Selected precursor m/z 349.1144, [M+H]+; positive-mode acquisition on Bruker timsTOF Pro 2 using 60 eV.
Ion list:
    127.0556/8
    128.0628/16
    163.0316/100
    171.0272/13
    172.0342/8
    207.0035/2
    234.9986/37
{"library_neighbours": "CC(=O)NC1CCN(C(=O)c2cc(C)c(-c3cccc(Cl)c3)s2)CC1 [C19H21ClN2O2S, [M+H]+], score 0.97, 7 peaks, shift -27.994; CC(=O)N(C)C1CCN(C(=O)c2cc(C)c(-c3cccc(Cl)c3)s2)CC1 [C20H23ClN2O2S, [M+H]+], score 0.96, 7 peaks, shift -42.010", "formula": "C18H21ClN2OS", "fragments": "234.9986 C12H8ClOS+; 172.0342 C11H8S+; 171.0272 C11H7S+", "smiles": "CNCC1CCN(C(=O)c2cc(C)c(-c3cccc(Cl)c3)s2)C1"}
